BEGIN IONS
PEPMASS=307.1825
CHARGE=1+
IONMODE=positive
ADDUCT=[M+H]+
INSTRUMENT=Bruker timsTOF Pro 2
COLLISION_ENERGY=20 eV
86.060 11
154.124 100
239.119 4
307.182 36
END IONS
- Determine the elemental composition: C17H23FN2O2
- Resolved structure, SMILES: Cc1ccc(NC(=O)C2COCCN2C2CCCC2)cc1F
- Title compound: 4-cyclopentyl-N-(3-fluoro-4-methylphenyl)morpholine-3-carboxamide
